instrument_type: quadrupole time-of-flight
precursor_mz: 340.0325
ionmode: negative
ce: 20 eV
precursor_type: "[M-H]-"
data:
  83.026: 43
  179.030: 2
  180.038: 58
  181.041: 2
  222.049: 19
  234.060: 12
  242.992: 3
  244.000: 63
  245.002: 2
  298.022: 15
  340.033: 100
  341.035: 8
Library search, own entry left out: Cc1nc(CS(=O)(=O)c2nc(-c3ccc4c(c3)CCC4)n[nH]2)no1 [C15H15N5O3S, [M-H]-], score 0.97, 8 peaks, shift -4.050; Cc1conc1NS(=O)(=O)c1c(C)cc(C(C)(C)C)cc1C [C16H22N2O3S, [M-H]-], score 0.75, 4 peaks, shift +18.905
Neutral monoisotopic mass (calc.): 341.0394
Which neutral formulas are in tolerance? C12H9F2N5O3S (+1.1 ppm), C8H17F2NO7S2 (-4.9 ppm), C11H14Cl2F5NO (+7.4 ppm), C14H7F4N3O3 (-7.6 ppm); 109 CHNOPSFCl formulas within 10 ppm
Best-fit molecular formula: C12H9F2N5O3S
Resolved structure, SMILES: Cc1nc(CS(=O)(=O)c2nc(-c3cc(F)cc(F)c3)n[nH]2)no1
